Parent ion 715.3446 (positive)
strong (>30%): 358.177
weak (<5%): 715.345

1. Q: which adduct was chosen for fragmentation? [2M+H]+
2. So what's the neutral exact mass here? 357.1689
3. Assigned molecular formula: C19H23N3O4
4. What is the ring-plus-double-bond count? 10
5. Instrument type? Bruker timsTOF Pro 2
6. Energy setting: 20 eV
7. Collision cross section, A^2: 268.4
